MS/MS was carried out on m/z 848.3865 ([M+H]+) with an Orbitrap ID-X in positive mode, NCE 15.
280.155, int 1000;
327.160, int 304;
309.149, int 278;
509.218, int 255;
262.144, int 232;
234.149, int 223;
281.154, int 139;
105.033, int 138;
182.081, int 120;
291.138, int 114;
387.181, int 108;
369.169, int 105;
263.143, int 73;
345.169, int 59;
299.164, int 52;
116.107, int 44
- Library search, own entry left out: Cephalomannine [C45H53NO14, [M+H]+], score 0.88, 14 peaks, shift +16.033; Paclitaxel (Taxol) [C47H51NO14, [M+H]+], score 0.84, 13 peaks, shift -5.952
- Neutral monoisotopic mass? 847.3779
- Deduce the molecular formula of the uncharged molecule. C46H57NO14
- Based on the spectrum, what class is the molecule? Lipids and lipid-like molecules > Prenol lipids
- Structural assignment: CCCCCC(=O)NC(c1ccccc1)C(O)C(=O)OC1CC2(O)C(OC(=O)c3ccccc3)C3C4(OC(C)=O)COC4CC(O)C3(C)C(=O)C(OC(C)=O)C(=C1C)C2(C)C
- Can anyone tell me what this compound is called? Taxol C
- Found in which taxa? Taxus cuspidata, Taxus baccata and others
